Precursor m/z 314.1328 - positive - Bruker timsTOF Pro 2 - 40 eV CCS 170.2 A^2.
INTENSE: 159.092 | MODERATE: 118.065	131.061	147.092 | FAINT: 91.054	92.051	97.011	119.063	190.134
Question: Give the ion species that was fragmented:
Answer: [M+H]+
Question: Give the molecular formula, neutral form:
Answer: C17H19N3OS
Question: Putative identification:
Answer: N-[(1-ethyl-1H-1,3-benzodiazol-2-yl)methyl]-N-methyl-2-(thiophen-2-yl)acetamide
Question: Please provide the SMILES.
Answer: CCn1c(CN(C)C(=O)Cc2cccs2)nc2ccccc21
